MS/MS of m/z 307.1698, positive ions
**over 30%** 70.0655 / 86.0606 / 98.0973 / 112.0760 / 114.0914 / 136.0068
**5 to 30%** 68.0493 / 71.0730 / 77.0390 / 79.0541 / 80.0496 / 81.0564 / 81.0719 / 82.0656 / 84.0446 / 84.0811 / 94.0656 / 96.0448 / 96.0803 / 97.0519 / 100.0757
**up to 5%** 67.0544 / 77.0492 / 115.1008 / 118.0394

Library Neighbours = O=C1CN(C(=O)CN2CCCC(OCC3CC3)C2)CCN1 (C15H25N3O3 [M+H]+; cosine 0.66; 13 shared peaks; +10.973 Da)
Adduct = [M+H]+
Formula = C13H26N2O4S
Precursor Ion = C13H27N2O4S+
Rdbe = 2
Smiles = CC1CN(S(=O)(=O)N2CCOC(C(C)C)C2)CC(C)O1
Instrument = Bruker timsTOF Pro 2
Collision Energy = 60 eV
